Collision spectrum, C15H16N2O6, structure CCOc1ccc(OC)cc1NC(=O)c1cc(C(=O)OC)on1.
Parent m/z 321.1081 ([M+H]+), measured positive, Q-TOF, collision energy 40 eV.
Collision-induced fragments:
-----
(95.050, 161) (C6H7O+)
(123.044, 493) (C7H7O2+)
(138.055, 1000) (C7H8NO2+)
(154.014, 250) (C6H4NO4+)
(166.050, 243) (C8H8NO3+)
(175.051, 178)
(187.051, 525) (C10H7N2O2+)
(275.066, 145) (C13H11N2O5+)
-----
